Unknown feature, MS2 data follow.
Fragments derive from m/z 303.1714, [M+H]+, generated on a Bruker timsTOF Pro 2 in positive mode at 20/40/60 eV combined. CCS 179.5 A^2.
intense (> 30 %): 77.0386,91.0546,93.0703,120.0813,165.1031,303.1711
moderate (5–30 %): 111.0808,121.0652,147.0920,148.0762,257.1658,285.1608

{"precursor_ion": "C17H23N2O3+", "formula": "C17H22N2O3", "rdbe": "8", "name": "rac-(1R,5R,6S)-6-[6-(propan-2-yl)pyridine-2-amido]bicyclo[3.2.0]heptane-3-carboxylic acid", "smiles": "CC(C)c1cccc(C(=O)NC2CC3CC(C(=O)O)CC32)n1"}
